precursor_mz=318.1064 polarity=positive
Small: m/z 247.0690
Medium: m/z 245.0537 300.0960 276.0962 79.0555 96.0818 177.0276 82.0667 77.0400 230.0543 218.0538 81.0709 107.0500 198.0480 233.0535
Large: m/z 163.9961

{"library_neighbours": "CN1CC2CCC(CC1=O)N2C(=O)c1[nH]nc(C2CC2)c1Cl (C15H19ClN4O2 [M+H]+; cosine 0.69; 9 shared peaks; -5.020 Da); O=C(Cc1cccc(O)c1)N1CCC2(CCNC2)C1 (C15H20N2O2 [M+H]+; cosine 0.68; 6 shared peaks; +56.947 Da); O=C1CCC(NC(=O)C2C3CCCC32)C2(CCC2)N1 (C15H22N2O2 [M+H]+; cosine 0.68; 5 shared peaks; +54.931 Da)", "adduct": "[M+H]+", "formula": "C13H14F3N3O3", "precursor_ion": "C13H15F3N3O3+", "fragments": "300.0960 C13H13F3N3O2+; 276.0962 C11H13F3N3O2+; 245.0537 C10H8F3N2O2+; 163.9961 C5HF3NO2+; 96.0818 C6H10N+", "smiles": "N1(C(=O)c2ncoc2C(F)(F)F)C2CCC1CN(C)C(=O)C2", "instrument": "Bruker timsTOF Pro 2", "collision_energy": "40 eV", "ccs": "161.0"}
